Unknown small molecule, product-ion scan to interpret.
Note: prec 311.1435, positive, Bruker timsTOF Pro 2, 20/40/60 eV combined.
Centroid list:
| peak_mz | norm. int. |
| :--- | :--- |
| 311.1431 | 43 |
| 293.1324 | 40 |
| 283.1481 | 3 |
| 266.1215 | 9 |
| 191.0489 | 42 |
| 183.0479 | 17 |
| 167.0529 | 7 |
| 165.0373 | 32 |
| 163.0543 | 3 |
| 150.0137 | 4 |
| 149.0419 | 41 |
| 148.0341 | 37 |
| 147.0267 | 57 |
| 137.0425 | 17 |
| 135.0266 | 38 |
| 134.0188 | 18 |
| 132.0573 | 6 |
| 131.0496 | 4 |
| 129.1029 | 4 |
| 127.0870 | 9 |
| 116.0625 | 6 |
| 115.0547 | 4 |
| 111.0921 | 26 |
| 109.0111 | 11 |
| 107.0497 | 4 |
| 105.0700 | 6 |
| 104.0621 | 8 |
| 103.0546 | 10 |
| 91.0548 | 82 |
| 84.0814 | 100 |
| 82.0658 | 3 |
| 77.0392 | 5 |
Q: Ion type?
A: [M+H]+
Q: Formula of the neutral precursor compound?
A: C15H22N2O3S
Q: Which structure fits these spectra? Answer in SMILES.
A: CC(C)c1ccccc1S(=O)(=O)NC1CCCCNC1=O
